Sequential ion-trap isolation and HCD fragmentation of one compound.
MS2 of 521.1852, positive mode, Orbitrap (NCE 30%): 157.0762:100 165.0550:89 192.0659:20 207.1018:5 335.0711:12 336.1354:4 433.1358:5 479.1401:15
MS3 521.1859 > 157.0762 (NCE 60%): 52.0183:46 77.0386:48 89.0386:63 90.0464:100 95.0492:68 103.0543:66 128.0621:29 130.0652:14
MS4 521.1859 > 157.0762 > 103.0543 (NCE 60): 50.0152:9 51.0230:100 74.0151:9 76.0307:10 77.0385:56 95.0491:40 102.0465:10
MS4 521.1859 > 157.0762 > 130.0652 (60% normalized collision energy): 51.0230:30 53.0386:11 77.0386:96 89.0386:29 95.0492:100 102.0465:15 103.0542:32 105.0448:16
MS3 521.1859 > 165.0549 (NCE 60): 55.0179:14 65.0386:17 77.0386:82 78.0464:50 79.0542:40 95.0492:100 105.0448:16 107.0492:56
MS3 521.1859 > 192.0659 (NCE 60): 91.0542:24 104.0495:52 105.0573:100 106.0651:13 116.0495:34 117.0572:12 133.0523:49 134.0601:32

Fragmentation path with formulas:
C27H29N4O5S+ -(C17H20N2O5S)-> C10H9N2+ -(C2H2N2)-> C8H7+
C27H29N4O5S+ -(C17H20N2O5S)-> C10H9N2+ -(CHN)-> C9H8N+
C27H29N4O5S+ -(C18H20N4O2S)-> C9H9O3+
ADDUCT: [M+H]+
FORMULA: C27H28N4O5S
CLASS: Pyrazoles
SMILES: CC(C)OC(=O)COc1cccc(CN(Cc2ccc(-n3cccn3)cc2)S(=O)(=O)c2cccnc2)c1
NAME: Taprenepag isopropyl
